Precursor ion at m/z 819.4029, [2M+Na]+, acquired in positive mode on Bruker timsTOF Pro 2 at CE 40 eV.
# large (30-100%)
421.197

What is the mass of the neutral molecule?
398.2066
Which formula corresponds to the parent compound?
C20H26N6O3
